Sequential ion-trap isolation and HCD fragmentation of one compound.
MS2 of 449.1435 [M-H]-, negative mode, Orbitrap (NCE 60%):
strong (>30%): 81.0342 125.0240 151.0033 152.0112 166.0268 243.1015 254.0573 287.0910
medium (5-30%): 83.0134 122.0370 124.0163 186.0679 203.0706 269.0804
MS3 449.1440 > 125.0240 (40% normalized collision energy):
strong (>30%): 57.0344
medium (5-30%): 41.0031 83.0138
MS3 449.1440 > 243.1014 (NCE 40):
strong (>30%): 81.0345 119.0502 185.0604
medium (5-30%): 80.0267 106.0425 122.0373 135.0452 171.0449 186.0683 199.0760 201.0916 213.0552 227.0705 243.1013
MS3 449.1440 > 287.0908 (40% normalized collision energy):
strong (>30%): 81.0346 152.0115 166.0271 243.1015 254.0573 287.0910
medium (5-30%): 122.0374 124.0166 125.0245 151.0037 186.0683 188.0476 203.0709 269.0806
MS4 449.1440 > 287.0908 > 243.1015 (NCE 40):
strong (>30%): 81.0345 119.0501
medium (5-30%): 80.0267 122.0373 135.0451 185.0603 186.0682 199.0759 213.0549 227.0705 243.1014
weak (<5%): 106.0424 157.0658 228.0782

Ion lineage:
C22H25O10- -(C16H20O7)-> C6H5O3-
C22H25O10- -(C7H10O7)-> C15H15O3-
C22H25O10- -(C6H10O5)-> C16H15O5- -(CO2)-> C15H15O3-
Q: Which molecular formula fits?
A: C22H26O10
Q: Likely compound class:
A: Flavonoid glycosides
Q: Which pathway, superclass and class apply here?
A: Shikimates and Phenylpropanoids > Flavonoids
Q: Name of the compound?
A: Asebotin
Q: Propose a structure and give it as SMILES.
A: COc1cc(O)c(C(=O)CCc2ccc(O)cc2)c(OC2OC(CO)C(O)C(O)C2O)c1
